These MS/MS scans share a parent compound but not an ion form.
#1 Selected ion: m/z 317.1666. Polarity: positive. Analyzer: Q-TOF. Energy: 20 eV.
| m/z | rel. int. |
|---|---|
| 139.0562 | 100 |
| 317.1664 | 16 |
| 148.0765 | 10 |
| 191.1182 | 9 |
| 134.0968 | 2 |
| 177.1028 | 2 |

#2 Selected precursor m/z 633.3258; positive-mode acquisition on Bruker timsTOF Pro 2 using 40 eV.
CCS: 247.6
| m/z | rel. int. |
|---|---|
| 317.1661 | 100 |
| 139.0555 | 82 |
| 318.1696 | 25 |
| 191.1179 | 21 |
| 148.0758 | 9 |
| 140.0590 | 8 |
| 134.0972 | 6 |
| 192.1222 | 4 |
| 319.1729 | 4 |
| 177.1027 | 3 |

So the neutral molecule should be 316.1593 from 317.1666 as [M+H]+; 316.1593 from 633.3258 as [2M+H]+.
FORMULA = C18H21FN2O2
FRAGMENTS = from the [M+H]+ precursor, 191.1182 C11H15N2O+, 139.0562 C8H8FO+
SMILES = C(c1ccc(OC)c(F)c1)N(C)C(=O)c1cccc(N(C)C)c1
NAME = 3-(dimethylamino)-N-[(3-fluoro-4-methoxyphenyl)methyl]-N-methylbenzamide
